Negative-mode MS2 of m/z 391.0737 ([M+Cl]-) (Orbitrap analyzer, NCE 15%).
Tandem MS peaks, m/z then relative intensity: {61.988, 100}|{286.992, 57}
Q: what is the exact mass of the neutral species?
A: 356.1040
Q: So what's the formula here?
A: C18H17ClN4O2
Q: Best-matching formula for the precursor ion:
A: C18H17Cl2N4O2-
Q: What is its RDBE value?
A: 12
Q: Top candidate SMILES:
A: COc1cc(Cl)cc(C(=O)NCCc2cnn(-c3ccccc3)n2)c1
